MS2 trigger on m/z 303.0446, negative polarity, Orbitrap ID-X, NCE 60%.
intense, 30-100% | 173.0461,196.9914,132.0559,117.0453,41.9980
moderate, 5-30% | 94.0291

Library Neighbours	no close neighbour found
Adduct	[M-H]-
Formula	C14H10ClFN4O
Diagnostic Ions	41.9980 = cyanate
Name	2-chloro-5-fluoro-N-{7-methyl-[1,2,4]triazolo[4,3-a]pyridin-3-yl}benzamide
Smiles	Cc1ccn2c(NC(=O)c3cc(F)ccc3Cl)nnc2c1
